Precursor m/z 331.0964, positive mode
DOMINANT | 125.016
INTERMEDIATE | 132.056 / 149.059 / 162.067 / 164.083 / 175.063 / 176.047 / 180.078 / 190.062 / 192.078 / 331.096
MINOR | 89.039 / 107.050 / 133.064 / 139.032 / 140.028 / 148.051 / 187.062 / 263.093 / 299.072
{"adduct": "[M+H]+", "neutral_mass": "330.0884", "formula": "C16H15ClN4O2", "precursor_ion": "C16H16ClN4O2+", "fragments": "263.093 C15H11N4O+; 187.062 C9H7N4O+; 162.067 C8H8N3O+; 132.056 C7H6N3+; 125.016 C7H6Cl+", "smiles": "COc1c(C(=O)NCc2ccccc2Cl)cnc2c1cnn2C", "instrument": "Bruker timsTOF Pro 2", "collision_energy": "40 eV", "ccs": "177.3"}
